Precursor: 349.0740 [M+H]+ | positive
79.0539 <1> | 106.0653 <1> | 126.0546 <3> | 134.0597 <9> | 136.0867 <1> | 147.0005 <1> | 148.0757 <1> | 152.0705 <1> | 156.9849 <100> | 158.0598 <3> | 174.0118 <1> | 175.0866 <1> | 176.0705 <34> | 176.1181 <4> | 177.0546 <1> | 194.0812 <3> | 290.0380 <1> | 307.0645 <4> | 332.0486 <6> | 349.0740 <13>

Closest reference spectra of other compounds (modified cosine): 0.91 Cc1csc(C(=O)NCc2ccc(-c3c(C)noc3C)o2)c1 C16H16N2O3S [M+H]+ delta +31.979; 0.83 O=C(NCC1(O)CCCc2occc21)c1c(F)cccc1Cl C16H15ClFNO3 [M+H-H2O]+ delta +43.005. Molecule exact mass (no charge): 348.0677. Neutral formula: C17H14ClFN2O3. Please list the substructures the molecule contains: amide, benzene ring, furan, aryl fluoride, aryl chloride. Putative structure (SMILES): c1(C)noc(C)c1-c1ccc(CNC(=O)c2c(F)cccc2Cl)o1. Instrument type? Orbitrap ID-X. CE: stepped or merged NCE 20/30/60.
